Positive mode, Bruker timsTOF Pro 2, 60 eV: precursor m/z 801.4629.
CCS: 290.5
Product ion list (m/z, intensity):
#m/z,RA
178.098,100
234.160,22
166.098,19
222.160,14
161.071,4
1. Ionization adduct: [2M+H]+
2. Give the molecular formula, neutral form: C22H29FN4O2
3. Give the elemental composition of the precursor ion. C44H59F2N8O4+
4. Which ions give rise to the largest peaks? 234.160 C13H20N3O+; 222.160 C12H20N3O+; 178.098 C9H12N3O+; 166.098 C8H12N3O+; 161.071 C9H9N2O+
5. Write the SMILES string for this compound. c1cccc(F)c1C(C)C(=O)NCC1CC(=O)N(C(C)(C)C)C1c1cnn(C)c1
